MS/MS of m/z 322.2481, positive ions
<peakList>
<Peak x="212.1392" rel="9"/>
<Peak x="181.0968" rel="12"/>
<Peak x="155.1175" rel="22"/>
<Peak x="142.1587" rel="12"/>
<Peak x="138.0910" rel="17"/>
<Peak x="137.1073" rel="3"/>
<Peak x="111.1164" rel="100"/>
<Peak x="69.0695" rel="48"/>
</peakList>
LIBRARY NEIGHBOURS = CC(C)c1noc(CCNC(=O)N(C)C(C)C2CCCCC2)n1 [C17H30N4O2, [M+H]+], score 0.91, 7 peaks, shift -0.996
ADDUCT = [M+H]+
FORMULA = C18H31N3O2
FRAGMENTS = 212.1392 C10H18N3O2+; 181.0968 C9H13N2O2+; 155.1175 C8H15N2O+; 142.1587 C9H20N+; 138.0910 C8H12NO+; 111.1164 C8H15+; 69.0695 C5H9+
GROUPS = urea
SMILES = Cc1noc(C)c1C(C)CNC(=O)N(C)C1CCC(C)(C)CC1
INSTRUMENT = Orbitrap ID-X
COLLISION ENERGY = 30% (normalized)
